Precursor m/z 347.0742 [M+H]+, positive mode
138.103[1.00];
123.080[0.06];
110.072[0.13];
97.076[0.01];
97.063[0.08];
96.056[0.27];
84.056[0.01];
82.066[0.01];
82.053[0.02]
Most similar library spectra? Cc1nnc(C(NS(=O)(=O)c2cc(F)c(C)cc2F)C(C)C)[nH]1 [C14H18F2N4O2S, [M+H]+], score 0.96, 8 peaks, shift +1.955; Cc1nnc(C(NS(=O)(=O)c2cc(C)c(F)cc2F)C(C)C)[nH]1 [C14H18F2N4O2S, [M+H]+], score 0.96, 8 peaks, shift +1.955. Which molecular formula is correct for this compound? C13H16ClFN4O2S. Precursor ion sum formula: C13H17ClFN4O2S+. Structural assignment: Cc1nnc(C(NS(=O)(=O)c2c(F)cccc2Cl)C(C)C)[nH]1. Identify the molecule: 2-chloro-6-fluoro-N-[2-methyl-1-(5-methyl-4H-1,2,4-triazol-3-yl)propyl]benzene-1-sulfonamide. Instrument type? Bruker timsTOF Pro 2. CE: 40 eV. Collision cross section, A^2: 173.5.
